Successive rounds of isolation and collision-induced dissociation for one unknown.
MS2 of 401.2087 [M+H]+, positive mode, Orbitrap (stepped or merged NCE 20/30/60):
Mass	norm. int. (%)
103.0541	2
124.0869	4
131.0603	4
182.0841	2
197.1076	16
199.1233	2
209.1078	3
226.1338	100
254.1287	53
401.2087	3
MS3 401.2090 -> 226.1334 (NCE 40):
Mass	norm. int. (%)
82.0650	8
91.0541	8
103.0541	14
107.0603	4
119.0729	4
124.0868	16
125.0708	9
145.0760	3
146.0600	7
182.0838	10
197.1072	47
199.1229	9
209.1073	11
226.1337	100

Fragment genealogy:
C23H25N6O+ -(C9H9N3O)-> C14H16N3+
1. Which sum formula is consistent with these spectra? C23H24N6O
2. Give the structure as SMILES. Cc1cc(C)nc(NC(Cc2ccccc2)C(=O)NCc2nc3ccccc3[nH]2)n1
